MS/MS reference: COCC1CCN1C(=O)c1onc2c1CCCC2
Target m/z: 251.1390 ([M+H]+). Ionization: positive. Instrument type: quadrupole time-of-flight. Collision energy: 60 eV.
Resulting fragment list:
(67.054 4)[C5H7+] (77.039 17) (80.014 100)[C4H2NO+] (85.066 12)[C5H9O+] (94.066 17)[C6H8N+] (95.050 3) (121.039 3)[C6H5N2O+] (150.055 19)[C8H8NO2+]
Collision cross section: 155.1
